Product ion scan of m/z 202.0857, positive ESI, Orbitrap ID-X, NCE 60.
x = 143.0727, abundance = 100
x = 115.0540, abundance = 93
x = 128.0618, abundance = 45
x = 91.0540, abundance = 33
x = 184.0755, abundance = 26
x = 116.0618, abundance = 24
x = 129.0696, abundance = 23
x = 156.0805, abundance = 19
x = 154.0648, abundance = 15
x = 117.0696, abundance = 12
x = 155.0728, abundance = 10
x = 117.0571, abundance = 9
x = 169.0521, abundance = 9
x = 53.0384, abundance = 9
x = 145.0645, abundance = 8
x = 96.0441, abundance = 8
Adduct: [M+H]+. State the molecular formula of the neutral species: C12H11NO2. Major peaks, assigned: 184.0755 C12H10NO+; 169.0521 C11H7NO+; 156.0805 C11H10N+; 155.0728 C11H9N+; 154.0648 C11H8N+; 143.0727 C10H9N+; 96.0441 C5H6NO+. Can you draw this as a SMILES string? Cn1ccc(C(=O)O)c1-c1ccccc1.
